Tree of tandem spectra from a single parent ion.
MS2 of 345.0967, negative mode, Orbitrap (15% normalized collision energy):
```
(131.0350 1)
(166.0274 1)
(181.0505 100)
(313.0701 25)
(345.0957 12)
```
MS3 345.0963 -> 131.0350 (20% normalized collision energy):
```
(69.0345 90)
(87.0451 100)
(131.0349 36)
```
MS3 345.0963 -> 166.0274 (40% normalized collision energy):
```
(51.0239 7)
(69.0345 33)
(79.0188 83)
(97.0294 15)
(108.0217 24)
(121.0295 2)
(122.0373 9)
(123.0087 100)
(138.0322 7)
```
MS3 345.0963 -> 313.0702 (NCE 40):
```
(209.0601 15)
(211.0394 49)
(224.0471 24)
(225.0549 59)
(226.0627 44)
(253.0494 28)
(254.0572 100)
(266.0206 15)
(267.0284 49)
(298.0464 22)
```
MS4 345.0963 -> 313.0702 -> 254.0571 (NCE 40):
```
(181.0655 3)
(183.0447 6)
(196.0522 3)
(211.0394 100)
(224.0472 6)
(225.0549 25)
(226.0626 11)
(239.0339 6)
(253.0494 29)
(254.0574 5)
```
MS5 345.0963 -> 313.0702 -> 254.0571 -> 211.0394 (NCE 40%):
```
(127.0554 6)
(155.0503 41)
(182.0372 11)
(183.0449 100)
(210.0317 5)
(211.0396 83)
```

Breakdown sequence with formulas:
C18H17O7- -(C10H11O3)-> C8H6O4-
C18H17O7- -(CH4O)-> C17H13O6- -(C2H3O2)-> C15H10O4- -(C2H3O)-> C13H7O3-
What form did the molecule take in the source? [M-H]-. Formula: C18H18O7. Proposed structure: COC(=O)c1cc(O)cc(OC)c1C(=O)c1c(O)cc(C)cc1OC. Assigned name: Monomethylsulochrin.
